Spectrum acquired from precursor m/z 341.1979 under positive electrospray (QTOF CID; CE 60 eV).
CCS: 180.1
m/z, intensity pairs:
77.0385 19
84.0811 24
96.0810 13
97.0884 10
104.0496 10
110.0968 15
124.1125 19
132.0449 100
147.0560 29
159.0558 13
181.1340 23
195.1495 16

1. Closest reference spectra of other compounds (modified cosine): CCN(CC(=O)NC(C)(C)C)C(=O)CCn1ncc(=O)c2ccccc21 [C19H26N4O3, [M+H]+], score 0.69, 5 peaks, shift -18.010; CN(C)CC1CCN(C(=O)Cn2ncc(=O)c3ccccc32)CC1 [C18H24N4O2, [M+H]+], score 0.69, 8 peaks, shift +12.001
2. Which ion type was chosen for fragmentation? [M+H]+
3. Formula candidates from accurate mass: C10H26FN8O2P (+1.7 ppm), C19H24N4O2 (+2.1 ppm), C16H30F2O3S (+6.6 ppm); 39 CHNOPSFCl formulas within 10 ppm
4. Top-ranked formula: C19H24N4O2
5. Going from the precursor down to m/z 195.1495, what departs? C8H6N2O
6. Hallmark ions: 77.0385 = phenyl
7. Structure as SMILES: CN1CCCC1C1CCCN1C(=O)Cn1ncc(=O)c2ccccc21
